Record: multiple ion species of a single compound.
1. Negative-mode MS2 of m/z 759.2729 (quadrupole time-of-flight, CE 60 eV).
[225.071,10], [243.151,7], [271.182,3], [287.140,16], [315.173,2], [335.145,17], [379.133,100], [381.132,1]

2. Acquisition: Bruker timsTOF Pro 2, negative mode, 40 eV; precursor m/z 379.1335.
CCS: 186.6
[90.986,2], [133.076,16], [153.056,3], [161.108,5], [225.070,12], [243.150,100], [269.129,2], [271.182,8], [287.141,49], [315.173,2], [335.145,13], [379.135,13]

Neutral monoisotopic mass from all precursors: 380.1401 from 759.2729 as [2M-H]-, 380.1408 from 379.1335 as [M-H]-.
Formula	C18H24N2O5S
Fragments	from the [M-H]- precursor, 335.145 C17H23N2O3S-, 287.141 C16H19N2O3-, 243.150 C15H19N2O-, 225.070 C10H13N2O2S-, 133.076 C8H9N2-
Smiles	Cc1ccc(NC(=O)C2CCCC(C(=O)O)C2)cc1N1CCCS1(=O)=O
Name	3-{[3-(1,1-dioxo-1lambda6,2-thiazolidin-2-yl)-4-methylphenyl]carbamoyl}cyclohexane-1-carboxylic acid
